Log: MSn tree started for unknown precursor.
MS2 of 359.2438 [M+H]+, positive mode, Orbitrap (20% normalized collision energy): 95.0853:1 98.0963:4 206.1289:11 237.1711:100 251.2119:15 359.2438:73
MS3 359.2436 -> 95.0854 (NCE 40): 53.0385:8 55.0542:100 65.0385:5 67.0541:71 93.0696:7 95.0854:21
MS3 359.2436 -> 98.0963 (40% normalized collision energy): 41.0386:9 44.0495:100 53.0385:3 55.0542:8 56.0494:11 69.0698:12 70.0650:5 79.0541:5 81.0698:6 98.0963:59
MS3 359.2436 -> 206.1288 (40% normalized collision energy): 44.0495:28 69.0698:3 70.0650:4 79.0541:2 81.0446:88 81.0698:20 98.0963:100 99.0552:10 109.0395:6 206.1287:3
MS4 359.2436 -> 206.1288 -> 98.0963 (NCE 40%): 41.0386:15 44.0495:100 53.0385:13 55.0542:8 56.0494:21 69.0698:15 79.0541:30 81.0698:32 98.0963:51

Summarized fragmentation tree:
C20H31N4O2+ -(C13H20N4O2)-> C7H11+
C20H31N4O2+ -(C14H19N3O2)-> C6H12N+
C20H31N4O2+ -(C9H15NO)-> C11H16N3O+ -(C5H4N2O)-> C6H12N+
Formula: C20H30N4O2
Smiles: CN(C(=O)C1CC2(CCC2)C1)C1CCCN(C(=O)Cc2ccn[nH]2)CC1
